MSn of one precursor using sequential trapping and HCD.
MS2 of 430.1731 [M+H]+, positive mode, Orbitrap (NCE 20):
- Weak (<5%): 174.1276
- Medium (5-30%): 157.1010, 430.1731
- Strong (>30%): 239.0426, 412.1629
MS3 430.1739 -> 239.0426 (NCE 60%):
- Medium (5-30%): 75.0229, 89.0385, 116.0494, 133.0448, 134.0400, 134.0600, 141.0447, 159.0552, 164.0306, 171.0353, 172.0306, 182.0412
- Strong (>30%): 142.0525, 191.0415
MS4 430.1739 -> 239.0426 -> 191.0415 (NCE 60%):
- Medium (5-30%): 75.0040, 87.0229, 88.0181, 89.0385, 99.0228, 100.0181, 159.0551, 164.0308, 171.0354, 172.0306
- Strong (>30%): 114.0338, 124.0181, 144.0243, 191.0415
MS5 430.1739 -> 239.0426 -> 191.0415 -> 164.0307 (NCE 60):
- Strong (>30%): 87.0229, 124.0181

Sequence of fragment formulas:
C23H23F3N3O2+ -(C12H17NO)-> C11H6F3N2O+ -(CHFO)-> C10H5F2N2+ -(CHN)-> C9H4F2N+
FORMULA	C23H22F3N3O2
SMILES	O=C(c1ccc(-n2ccc(C(F)(F)F)n2)cc1)N1CCC(C(O)c2ccccc2)CC1
